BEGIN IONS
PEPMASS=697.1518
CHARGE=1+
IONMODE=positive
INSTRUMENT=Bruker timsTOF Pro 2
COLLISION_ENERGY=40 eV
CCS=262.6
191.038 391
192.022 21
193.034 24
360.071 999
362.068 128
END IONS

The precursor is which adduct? [2M+Na]+
Monoisotopic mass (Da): 337.0806
Molecular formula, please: C16H19NO3S2
From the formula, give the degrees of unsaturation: 8
Candidate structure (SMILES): CCOc1ccc(S(=O)CC(=O)NCc2ccc(C)s2)cc1
